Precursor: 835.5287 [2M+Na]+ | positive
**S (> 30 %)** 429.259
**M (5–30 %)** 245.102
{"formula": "C20H34N6O3", "precursor_ion": "C40H68N12NaO6+", "instrument": "Bruker timsTOF Pro 2", "collision_energy": "stepped 20/40/60 eV", "ccs": "285.0"}
